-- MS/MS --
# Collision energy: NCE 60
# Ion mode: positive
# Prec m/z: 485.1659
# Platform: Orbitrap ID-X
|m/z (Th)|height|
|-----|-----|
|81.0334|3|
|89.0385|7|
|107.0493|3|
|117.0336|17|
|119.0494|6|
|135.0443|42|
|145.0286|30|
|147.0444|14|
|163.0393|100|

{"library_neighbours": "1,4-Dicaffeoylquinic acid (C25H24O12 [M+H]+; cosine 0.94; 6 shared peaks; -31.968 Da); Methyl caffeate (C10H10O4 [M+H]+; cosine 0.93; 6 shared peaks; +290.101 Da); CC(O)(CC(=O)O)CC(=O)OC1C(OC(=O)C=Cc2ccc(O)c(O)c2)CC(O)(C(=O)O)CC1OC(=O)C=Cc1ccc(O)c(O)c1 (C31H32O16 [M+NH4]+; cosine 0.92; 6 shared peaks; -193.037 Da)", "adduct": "[M+H]+", "formula": "C22H28O12", "precursor_ion": "C22H29O12+", "fragments": "163.0393 C9H7O3+; 145.0286 C9H5O2+; 135.0443 C8H7O2+", "rdbe": "9", "class": "Cinnamic acids and derivatives / Hydroxycinnamic acids and derivatives", "smiles": "CC(COC1OC(COC(=O)C=Cc2ccc(O)c(O)c2)C(O)C(O)C1O)C1(O)COC(=O)C1"}
